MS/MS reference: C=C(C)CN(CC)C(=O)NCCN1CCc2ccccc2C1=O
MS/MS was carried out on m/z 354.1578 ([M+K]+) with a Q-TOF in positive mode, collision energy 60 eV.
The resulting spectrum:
94.066 100 C6H8N+
91.055 80 C7H7+
105.071 64 C8H9+
77.039 28 C6H5+
79.055 20 C6H7+
103.054 16 C8H7+
136.110 8
